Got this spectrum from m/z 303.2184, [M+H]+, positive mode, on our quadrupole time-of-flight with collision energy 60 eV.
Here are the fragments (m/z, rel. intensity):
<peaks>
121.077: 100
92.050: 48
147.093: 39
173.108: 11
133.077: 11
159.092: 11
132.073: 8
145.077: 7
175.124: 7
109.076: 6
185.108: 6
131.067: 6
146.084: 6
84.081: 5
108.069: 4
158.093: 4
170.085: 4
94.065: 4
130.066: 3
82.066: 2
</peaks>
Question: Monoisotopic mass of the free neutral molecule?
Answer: 302.2107
Question: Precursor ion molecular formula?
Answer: C17H27N4O+
Question: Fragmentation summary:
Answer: 175.124 C11H15N2+; 173.108 C11H13N2+; 159.092 C10H11N2+; 147.093 C9H11N2+; 145.077 C9H9N2+; 133.077 C8H9N2+; 121.077 C7H9N2+; 92.050 C6H6N+
Question: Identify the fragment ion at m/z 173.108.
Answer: C11H13N2+
Question: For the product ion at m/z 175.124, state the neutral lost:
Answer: C6H12N2O
Question: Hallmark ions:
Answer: 84.081 = tetrahydropyridinium (piperidine type)
Question: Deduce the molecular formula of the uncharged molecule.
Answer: C17H26N4O
Question: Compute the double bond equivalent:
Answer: 7
Question: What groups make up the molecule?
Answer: amide, primary amine, aniline nitrogen, pyridine, piperidine
Question: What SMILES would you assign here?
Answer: Cc1ccc(N2CCC(C(=O)N3CCCC(N)C3)CC2)nc1
